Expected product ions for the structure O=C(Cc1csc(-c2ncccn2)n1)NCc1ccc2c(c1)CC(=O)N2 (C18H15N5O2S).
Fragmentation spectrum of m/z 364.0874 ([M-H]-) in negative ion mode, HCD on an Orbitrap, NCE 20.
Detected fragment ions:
abundant [over 30%]:
41.9981 [CNO-], 144.0448, 219.0338 [C9H7N4OS-], 364.0868 [C18H14N5O2S-]
